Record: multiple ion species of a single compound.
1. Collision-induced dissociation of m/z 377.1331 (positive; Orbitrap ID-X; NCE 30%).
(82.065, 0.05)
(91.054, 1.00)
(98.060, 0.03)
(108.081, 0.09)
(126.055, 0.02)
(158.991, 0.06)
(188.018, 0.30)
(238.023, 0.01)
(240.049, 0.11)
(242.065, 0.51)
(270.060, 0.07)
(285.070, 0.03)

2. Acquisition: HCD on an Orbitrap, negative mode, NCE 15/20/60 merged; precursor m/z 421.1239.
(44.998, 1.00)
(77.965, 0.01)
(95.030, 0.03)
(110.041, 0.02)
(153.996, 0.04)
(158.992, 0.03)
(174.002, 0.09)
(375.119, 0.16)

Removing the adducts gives 376.1258 from 377.1331 as [M+H]+; 376.1257 from 421.1239 as [M+HCOO]-.
1. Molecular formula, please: C19H21FN2O3S
2. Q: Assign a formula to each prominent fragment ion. from the [M+H]+ precursor, 242.065 C11H13FNO2S+; 240.049 C11H11FNO2S+; 188.018 C7H7FNO2S+; 108.081 C7H10N+; 91.054 C7H7+
3. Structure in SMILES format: O=C(NCc1ccccc1)C1CCN(S(=O)(=O)c2ccccc2F)CC1
